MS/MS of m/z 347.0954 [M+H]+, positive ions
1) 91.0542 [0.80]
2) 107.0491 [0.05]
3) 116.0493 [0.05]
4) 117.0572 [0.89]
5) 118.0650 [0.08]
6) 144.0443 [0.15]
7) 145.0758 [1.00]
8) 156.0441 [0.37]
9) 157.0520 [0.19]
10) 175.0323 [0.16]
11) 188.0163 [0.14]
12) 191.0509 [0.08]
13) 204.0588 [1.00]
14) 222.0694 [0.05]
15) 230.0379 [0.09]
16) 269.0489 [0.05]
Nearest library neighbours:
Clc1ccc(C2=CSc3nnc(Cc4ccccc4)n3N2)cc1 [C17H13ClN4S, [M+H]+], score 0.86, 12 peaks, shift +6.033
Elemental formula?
C19H14N4OS
Give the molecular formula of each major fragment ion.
204.0588 C10H10N3S+; 191.0509 C9H9N3S+; 188.0163 C10H6NOS+; 175.0323 C9H7N2S+; 156.0441 C10H6NO+; 144.0443 C9H6NO+; 117.0572 C8H7N+; 91.0542 C7H7+
What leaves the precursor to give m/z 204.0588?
C9H5NO
Diagnostic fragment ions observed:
91.0542 = benzyl/tropylium
Structure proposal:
c1ccc(Cc2nnc3n2N=C(c2cc4ccccc4o2)CS3)cc1
Which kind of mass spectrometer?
Orbitrap ID-X
Collision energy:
NCE 45%
